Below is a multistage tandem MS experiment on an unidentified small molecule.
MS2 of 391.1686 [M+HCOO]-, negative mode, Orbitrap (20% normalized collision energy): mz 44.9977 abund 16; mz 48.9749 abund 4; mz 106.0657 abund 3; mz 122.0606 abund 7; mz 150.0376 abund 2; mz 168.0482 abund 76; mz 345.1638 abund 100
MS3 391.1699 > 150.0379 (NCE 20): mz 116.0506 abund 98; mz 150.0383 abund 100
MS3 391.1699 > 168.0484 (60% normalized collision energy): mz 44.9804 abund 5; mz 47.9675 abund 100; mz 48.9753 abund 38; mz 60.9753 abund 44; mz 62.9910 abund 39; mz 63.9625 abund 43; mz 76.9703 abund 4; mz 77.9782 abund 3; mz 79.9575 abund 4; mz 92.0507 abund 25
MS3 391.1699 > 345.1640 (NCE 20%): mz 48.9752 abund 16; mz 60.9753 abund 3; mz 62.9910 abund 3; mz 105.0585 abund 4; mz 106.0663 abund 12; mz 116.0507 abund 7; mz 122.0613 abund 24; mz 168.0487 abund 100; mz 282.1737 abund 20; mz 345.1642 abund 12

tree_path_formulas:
C20H27N2O4S- -(C12H19NO4)-> C8H8NS-
C20H27N2O4S- -(C12H17NO3)-> C8H10NOS-
C20H27N2O4S- -(CH2O2)-> C19H25N2O2S-
{"formula": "C19H26N2O2S", "smiles": "C[S+]([O-])Cc1ccccc1NC(=O)NC1CC2CC1C1CCCC21"}
